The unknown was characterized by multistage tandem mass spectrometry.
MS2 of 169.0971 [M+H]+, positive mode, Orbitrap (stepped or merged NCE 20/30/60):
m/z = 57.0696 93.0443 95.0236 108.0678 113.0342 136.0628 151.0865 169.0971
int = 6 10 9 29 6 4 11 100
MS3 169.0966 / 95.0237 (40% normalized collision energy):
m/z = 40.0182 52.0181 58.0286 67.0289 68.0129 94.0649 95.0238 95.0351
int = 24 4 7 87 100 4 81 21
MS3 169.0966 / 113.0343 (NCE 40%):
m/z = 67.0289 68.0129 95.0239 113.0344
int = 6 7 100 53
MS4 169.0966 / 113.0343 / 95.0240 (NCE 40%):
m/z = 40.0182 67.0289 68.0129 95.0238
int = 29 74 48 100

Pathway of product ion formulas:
C8H13N2O2+, minus C4H10O gives C4H3N2O+
C8H13N2O2+, minus C4H8 gives C4H5N2O2+, minus H2O gives C4H3N2O+
{"formula": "C8H12N2O2", "smiles": "[nH]1cnc(C(=O)O)c1C(C)(C)C"}
